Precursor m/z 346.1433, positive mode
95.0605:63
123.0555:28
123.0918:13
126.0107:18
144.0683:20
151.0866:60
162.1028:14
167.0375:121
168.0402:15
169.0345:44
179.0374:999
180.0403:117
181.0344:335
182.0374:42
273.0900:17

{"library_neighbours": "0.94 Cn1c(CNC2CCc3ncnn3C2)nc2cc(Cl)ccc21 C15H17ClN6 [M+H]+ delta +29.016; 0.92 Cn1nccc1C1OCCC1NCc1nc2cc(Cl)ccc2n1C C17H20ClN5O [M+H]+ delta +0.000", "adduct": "[M+H]+", "candidate_formulas": "C14H20F5NO3 (-0.9 ppm), C17H20ClN5O (+1.1 ppm), C11H25Cl2N5O3 (+7.5 ppm); 65 CHNOPSFCl formulas within 10 ppm", "formula": "C17H20ClN5O", "fragments": "179.0374 C9H8ClN2+; 167.0375 C8H8ClN2+; 95.0605 C5H7N2+", "rdbe": "10", "smiles": "Cn1nccc1C1OCCC1NCc1nc2ccc(Cl)cc2n1C", "instrument": "Bruker timsTOF Pro 2", "collision_energy": "40 eV", "ccs": "176.0"}
